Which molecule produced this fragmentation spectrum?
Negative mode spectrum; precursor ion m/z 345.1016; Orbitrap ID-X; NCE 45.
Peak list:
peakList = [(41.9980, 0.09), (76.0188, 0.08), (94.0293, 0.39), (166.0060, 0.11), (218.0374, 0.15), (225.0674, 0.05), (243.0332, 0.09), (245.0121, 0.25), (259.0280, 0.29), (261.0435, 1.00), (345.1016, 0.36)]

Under [M-H]-, neutral M equals 345.1016 + 1.0073 = 346.1089 Da.
formula_candidates=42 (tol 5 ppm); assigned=C18H19ClN2O3; error=+1.3 ppm; rdbe=10
Interpretation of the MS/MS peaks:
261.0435 C13H10ClN2O2-, loss of C5H8O
259.0280 C13H8ClN2O2-, loss of C5H10O
245.0121 C12H6ClN2O2-, loss of C6H12O
243.0332 C13H8ClN2O-, loss of C5H10O2
166.0060 C8H5ClNO-, loss of C10H13NO2
94.0293 C5H4NO-, loss of C13H14ClNO2
41.9980 CNO-, loss of C17H18ClNO2; cyanate
So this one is N-(5-chloro-2-methylphenyl)-6-(oxan-4-yloxy)pyridine-3-carboxamide, C18H19ClN2O3, with SMILES Cc1ccc(Cl)cc1NC(=O)c1ccc(OC2CCOCC2)nc1.
